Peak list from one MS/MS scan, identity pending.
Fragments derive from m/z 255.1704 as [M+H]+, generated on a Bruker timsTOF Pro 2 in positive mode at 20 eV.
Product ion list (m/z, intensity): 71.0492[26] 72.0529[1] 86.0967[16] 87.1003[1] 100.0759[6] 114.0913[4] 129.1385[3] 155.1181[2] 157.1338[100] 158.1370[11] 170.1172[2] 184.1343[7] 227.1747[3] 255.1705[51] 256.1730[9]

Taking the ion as [M+H]+, the neutral mass is 255.1704 - 1.0073 = 254.1631 Da.
Against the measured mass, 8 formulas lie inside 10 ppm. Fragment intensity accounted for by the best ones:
C13H22N2O3 +0.3 ppm, 84%
C7H23N6O2P +4.4 ppm, 31%
C11H21F3N2O +9.9 ppm, 80%
With C13H22N2O3, the peak at m/z 170.1172 becomes C9H16NO2+; with C11H21F3N2O it stays unassigned.
Going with C13H22N2O3 here - most fragments fit it, +0.3 ppm off, RDBE 4.
Fragments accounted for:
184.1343 C10H18NO2+, loss of C3H5NO
157.1338 C8H17N2O+, loss of C5H6O2
129.1385 C7H17N2+, loss of C6H6O3
114.0913 C6H12NO+, loss of C7H11NO2
100.0759 C5H10NO+, loss of C8H13NO2
86.0967 C5H12N+, loss of C8H11NO3
71.0492 C4H7O+, loss of C9H16N2O2
Which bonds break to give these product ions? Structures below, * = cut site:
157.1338 *N1C(C)C(=O)N(C)C(C)C1C
86.0967 *C(C)C(C)N(*)C
71.0492 *C1CCCO1
The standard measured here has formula C13H22N2O3 and structure C1CCC(C(=O)N2C(C)C(=O)N(C)C(C)C2C)O1.
